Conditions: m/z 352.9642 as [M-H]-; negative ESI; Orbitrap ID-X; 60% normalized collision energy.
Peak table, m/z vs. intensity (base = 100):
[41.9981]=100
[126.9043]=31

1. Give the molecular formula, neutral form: C9H11IN2O5
2. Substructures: alcohol, pyrimidine
3. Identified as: idoxuridine
4. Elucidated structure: O=c1[nH]c(=O)n(C2CC(O)C(CO)O2)cc1I
